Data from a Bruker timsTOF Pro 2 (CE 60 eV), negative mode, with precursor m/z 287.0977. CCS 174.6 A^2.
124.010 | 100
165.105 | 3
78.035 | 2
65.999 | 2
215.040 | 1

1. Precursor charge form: [M-H]-
2. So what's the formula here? C14H16N4OS
3. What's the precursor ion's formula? C14H15N4OS-
4. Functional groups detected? urea, thioether, pyridine
5. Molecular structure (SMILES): CCSc1ccc(NC(=O)NCc2ccncc2)cn1
